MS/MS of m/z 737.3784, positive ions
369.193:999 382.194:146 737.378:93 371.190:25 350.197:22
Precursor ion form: [2M+H]+. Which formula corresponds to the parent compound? C20H24N4O3. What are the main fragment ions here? 369.193 C20H25N4O3+. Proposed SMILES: CC(C)(C)N1CC(NC(=O)c2cccc(-c3noc(C4CC4)n3)c2)CC1=O. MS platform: Bruker timsTOF Pro 2. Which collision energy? 20 eV. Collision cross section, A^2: 276.7.
